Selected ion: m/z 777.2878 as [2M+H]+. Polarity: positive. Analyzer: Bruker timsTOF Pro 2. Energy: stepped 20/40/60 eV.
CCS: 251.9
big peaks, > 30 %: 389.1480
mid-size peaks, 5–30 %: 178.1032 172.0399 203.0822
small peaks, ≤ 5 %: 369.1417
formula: C21H19F3N2O2
fragments: 178.1032 C11H13FN+
groups: amide; benzene ring; pyridine; trifluoromethyl
smiles: CC(Cc1ccccc1C(F)(F)F)N(C)C(=O)c1c[nH]c(=O)c2ccccc12
